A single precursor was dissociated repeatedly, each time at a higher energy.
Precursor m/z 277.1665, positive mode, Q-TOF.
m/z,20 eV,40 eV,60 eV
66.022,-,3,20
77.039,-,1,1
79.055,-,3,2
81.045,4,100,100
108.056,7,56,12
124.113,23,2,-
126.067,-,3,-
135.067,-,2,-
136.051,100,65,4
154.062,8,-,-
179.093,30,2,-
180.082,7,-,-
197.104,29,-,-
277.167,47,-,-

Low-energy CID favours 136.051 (C6H6N3O+), whereas high-energy CID favours 81.045 (C4H5N2+).
1. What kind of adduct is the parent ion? [M+H]+
2. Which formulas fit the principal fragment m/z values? 197.104 C8H13N4O2+; 179.093 C8H11N4O+; 136.051 C6H6N3O+; 124.113 C8H14N+; 108.056 C5H6N3+; 81.045 C4H5N2+
3. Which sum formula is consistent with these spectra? C14H20N4O2
4. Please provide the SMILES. CNc1cnc(C(=O)N2CCOC3(CCCC3)C2)cn1
